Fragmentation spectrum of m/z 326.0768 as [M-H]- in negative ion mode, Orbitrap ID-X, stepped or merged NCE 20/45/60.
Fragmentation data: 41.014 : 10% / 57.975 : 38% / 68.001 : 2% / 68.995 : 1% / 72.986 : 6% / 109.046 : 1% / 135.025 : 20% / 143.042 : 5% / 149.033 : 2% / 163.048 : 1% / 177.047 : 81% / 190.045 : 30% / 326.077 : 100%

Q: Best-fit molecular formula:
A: C17H14FN3OS
Q: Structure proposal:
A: Cc1ccccc1-c1nnc(NC(=O)Cc2ccc(F)cc2)s1
